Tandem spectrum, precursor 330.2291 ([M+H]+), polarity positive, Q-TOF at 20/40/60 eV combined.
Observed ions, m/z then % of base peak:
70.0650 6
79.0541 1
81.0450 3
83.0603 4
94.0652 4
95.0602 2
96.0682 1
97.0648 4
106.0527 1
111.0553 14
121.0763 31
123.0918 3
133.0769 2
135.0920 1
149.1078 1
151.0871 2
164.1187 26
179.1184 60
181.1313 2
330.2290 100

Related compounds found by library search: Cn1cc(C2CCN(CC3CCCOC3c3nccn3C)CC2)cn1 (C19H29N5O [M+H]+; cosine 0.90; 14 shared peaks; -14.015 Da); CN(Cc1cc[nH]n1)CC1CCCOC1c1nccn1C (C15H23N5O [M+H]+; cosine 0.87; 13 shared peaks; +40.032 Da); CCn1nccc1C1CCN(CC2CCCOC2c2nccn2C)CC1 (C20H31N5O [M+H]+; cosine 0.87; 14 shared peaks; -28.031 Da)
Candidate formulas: C18H27N5O (+0.8 ppm), C16H32N3O2P (-4.2 ppm), C15H31N5OS (-9.4 ppm); 12 CHNOPSFCl formulas within 10 ppm
Molecular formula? C18H27N5O
Calculated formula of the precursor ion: C18H28N5O+
Which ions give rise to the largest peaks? 179.1184 C10H15N2O+; 164.1187 C9H14N3+; 121.0763 C7H9N2+
Tentative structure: Cn1ccnc1C1OCCCC1CN1CCC(c2c[nH]cn2)CC1
